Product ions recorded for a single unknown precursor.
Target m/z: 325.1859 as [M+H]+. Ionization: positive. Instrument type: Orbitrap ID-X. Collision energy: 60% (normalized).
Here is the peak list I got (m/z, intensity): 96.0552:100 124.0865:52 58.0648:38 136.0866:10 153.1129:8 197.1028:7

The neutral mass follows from [M+H]+ as 325.1859 - 1.0073 = 324.1786 Da.
14 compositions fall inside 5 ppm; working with C15H24N4O4 (-3.5 ppm; RDBE 6).
Breaking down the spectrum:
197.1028 C8H13N4O2+, loss of C7H12O2
153.1129 C7H13N4+, loss of C8H12O4
136.0866 C7H10N3+, loss of C8H15NO4
124.0865 C6H10N3+, loss of C9H15NO4
96.0552 C4H6N3+, loss of C11H19NO4
58.0648 C3H8N+, loss of C12H17N3O4
Proposed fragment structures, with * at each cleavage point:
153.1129 *N1Cc2c(N)nn(*)c2C1(C)C
Hence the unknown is CCOC(=O)n1nc(N)c2c1C(C)(C)N(C(=O)OC(C)(C)C)C2, corresponding to C15H24N4O4.
